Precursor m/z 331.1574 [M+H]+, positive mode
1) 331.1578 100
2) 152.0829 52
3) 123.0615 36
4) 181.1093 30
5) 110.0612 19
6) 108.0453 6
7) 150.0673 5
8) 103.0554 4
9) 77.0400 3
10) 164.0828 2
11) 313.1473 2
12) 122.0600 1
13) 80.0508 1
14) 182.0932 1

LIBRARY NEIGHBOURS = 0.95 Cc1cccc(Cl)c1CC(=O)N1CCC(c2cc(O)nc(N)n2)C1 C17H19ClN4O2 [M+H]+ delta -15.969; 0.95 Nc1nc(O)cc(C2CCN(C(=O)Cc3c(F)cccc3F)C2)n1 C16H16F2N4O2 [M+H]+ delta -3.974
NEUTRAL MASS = 330.1492
FORMULA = C17H19FN4O2
SMILES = Cc1ccc(F)c(CC(=O)N2CCC(c3cc(O)nc(N)n3)C2)c1
INSTRUMENT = Bruker timsTOF Pro 2
COLLISION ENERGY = stepped 20/40/60 eV
CCS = 171.3
